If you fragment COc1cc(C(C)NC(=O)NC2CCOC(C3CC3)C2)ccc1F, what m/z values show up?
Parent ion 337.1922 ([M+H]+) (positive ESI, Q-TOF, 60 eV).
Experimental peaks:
153.0709 56
138.0480 87
137.0412 8
122.0525 3
121.0446 13
118.0415 8
109.0452 22
107.0856 8
105.0700 27
103.0542 40
101.0391 9
95.0868 3
95.0300 2
91.0544 100
90.0474 4
83.0491 5
81.0701 14
79.0545 93
77.0391 85
74.0603 17
